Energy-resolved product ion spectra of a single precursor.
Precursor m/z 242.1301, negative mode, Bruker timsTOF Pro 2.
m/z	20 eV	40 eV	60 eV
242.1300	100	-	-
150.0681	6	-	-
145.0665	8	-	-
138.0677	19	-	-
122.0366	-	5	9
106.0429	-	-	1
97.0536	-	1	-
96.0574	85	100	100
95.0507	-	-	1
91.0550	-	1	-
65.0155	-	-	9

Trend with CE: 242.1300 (C14H16N3O-) dominant early, 96.0574 (C4H6N3-) dominant late.
Q: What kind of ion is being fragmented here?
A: [M-H]-
Q: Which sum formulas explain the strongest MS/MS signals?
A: 138.0677 C6H8N3O-; 96.0574 C4H6N3-
Q: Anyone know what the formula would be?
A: C14H17N3O
Q: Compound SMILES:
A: Cc1cc(NC(=O)CCCc2ccccc2)[nH]n1
